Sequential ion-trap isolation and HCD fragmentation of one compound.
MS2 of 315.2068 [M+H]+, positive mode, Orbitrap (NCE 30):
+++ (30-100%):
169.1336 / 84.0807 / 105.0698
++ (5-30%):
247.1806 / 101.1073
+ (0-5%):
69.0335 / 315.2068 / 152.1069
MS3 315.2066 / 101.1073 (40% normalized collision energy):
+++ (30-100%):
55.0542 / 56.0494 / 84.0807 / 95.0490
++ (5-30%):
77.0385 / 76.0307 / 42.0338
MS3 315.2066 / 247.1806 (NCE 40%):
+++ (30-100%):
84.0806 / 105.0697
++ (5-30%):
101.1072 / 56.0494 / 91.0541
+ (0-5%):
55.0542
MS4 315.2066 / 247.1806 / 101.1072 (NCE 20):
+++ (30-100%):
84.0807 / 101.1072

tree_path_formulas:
C19H27N2O2+, minus C14H14O2 gives C5H13N2+
C19H27N2O2+, minus C4H4O gives C15H23N2O+, minus C10H10O gives C5H13N2+
Suggest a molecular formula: C19H26N2O2
Give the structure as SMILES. C1CN(C(=O)CC(C)c2ccccc2)CCC1NC(=O)C1CC1
